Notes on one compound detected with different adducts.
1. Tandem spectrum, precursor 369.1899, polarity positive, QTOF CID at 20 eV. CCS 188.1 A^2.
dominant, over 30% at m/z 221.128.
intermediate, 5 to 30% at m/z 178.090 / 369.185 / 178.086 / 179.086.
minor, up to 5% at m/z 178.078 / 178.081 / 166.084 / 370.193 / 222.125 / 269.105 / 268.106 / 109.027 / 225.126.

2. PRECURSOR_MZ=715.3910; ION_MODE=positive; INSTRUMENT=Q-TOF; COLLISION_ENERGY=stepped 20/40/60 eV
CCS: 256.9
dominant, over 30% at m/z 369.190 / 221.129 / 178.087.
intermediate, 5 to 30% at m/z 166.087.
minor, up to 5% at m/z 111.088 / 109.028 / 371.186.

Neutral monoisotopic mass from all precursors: 346.2007 from 369.1899 as [M+Na]+, 346.2009 from 715.3910 as [2M+Na]+.
Neutral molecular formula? C18H26N4O3. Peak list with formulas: from the [2M+Na]+ precursor, 369.190 C18H26N4NaO3+; 221.129 C12H17N2O2+; 178.087 C10H12NO2+; 166.087 C9H12NO2+. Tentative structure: Cc1ccoc1C(=O)N1CCCN(Cc2noc(C(C)(C)C)n2)CC1.
